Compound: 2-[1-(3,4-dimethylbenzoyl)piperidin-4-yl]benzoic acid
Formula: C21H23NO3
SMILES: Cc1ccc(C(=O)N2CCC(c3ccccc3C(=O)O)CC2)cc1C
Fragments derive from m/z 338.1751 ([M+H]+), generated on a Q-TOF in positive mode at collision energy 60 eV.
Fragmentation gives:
over 30%: 105.0703 133.0652 | 5 to 30%: 77.0389 79.0546 91.0546 103.0546 115.0546 117.0702 128.0624 | up to 5%: 127.0541 143.0859 152.0621
Ion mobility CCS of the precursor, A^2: 186.6
